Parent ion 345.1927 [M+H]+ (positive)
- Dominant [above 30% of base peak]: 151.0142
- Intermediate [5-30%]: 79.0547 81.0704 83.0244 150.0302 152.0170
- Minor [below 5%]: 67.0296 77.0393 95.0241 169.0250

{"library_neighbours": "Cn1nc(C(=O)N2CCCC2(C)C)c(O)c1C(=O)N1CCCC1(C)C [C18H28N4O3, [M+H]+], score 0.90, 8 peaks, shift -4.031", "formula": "C18H24N4O3", "fragments": "151.0142 C6H3N2O3+; 81.0704 C6H9+; 79.0547 C6H7+", "groups": "amide, pyrazole", "smiles": "Cn1nc(C(=O)NC2CC=CCC2)c(O)c1C(=O)NC1CC=CCC1", "instrument": "Bruker timsTOF Pro 2", "collision_energy": "60 eV", "ccs": "189.1"}
